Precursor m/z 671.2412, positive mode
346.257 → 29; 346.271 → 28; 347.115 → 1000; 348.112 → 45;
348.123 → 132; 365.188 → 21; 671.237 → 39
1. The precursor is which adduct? [2M+Na]+
2. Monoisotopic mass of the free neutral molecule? 324.1256
3. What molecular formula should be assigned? C14H20N4O3S
4. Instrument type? Bruker timsTOF Pro 2
5. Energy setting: 20 eV
6. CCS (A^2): 255.0
